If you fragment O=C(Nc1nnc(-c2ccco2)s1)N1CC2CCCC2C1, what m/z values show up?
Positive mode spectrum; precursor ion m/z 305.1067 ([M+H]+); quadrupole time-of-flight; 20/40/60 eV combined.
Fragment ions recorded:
**large [30-100%]** 95.0864 [C7H11+] 194.0030 [C7H4N3O2S+] 305.1071 [C14H17N4O2S+]
**medium [5-30%]** 93.0707 [C7H9+] 112.1129 [C7H14N+] 138.0925 [C8H12NO+] 166.0081 [C6H4N3OS+]
**small [0-5%]** 81.0707 [C6H9+] 94.0295 [C5H4NO+] 98.0066
Ion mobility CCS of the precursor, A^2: 171.2
